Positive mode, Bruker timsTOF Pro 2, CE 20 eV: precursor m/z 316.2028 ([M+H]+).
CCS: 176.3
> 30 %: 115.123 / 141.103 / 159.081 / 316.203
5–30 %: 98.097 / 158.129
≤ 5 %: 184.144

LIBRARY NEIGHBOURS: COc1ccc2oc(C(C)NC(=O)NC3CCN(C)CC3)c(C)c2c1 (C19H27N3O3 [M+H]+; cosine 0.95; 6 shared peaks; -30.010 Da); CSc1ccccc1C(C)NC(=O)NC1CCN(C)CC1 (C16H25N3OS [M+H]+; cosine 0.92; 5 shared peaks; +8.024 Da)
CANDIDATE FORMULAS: C11H25N9S (+0.5 ppm), C15H26FN3O3 (-0.9 ppm), C18H25N3O2 (+2.7 ppm), C13H25F4N3O (+6.8 ppm); 18 CHNOPSFCl formulas within 10 ppm
FORMULA: C18H25N3O2
FRAGMENTS: 159.081 C11H11O+; 158.129 C7H16N3O+; 141.103 C7H13N2O+; 115.123 C6H15N2+; 98.097 C6H12N+
SMILES: Cc1c(C(C)NC(=O)NC2CCN(C)CC2)oc2ccccc12
